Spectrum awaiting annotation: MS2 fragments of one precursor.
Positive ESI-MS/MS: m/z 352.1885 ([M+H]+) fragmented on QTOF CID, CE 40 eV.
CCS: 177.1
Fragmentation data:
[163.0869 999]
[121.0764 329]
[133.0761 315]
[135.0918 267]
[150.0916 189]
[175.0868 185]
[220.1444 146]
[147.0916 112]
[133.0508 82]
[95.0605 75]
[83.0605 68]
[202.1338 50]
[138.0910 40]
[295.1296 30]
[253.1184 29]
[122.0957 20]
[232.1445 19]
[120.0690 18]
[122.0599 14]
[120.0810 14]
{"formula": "C18H21N7O", "smiles": "Cn1ccnc1C1C(CNc2nccc(C#N)n2)CCC(=O)N1C1CC1"}
